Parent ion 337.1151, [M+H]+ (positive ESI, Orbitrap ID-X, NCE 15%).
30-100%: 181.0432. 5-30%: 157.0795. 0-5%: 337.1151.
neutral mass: 336.1079
formula: C15H20N4OS2
smiles: Cc1cc(C)nc(SCC(=O)Nc2nc(C(C)(C)C)cs2)n1
